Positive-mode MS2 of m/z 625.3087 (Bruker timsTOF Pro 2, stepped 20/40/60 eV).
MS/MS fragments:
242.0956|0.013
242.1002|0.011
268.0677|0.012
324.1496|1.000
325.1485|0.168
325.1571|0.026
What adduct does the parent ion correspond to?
[2M+Na]+
Mass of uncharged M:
301.1590
Which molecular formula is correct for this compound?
C17H20FN3O
Candidate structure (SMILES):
Cc1cnn(CCC(=O)NC(c2ccc(F)cc2)C2CC2)c1
